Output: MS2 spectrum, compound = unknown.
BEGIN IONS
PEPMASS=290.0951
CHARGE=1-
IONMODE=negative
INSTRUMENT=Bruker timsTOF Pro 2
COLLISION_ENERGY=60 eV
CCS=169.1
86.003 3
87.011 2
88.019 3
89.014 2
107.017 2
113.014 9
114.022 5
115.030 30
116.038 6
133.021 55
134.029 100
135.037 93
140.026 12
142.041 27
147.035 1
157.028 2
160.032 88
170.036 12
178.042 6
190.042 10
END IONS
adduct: [M-H]-
formula: C14H14FN3O3
smiles: COC(=O)C1(CNC(=O)c2ccc3[nH]cnc3c2F)CC1
